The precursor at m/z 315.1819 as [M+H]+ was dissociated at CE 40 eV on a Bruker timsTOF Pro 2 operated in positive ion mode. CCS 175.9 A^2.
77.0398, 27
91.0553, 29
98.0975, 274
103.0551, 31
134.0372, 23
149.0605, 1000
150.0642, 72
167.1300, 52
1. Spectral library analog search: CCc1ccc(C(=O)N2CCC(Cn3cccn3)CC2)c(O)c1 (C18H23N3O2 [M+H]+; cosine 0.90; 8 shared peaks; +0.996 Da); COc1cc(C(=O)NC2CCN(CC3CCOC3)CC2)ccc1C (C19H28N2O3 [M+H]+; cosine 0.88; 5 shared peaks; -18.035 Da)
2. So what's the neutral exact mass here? 314.1743
3. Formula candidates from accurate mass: C17H22N4O2 (+1.1 ppm), C14H23FN4O3 (-2.5 ppm), C12H23ClN8 (+3.8 ppm), C12H28FN2O4P (-7.8 ppm), C14H26N4O2S (-9.6 ppm); 29 CHNOPSFCl formulas within 10 ppm
4. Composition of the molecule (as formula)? C17H22N4O2
5. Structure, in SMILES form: CCc1ccc(C(=O)N2CCC(Cn3cncn3)CC2)c(O)c1
6. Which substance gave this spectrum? 5-ethyl-2-{4-[(1H-1,2,4-triazol-1-yl)methyl]piperidine-1-carbonyl}phenol
